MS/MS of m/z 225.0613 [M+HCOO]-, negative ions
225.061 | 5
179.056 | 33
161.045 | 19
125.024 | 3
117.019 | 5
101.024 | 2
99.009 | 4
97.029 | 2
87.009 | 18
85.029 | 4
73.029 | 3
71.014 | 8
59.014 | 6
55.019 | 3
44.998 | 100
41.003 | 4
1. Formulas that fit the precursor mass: C6H12O6 (-1.6 ppm), C5H7F3N4 (+4.5 ppm)
2. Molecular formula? C6H12O6
3. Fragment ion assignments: 179.056 C6H11O6-, 161.045 C6H9O5-, 87.009 C3H3O3-
4. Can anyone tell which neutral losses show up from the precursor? CH2O2 (formic acid from the adduct) to 179.056
5. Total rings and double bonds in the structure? 1
6. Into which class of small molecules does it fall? Organic oxygen compounds > Organooxygen compounds > Alcohols and polyols
7. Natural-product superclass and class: Carbohydrates; Polyols; Cyclitols
8. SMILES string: C1(O)C(O)C(O)C(O)C(O)C1O
9. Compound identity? inositol
10. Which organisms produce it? Glycine max, Pisum sativum, Phaseolus vulgaris and others
11. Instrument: Orbitrap ID-X, MSn scans merged into one pseudo-MS2
12. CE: NCE 15/20/40/60 merged
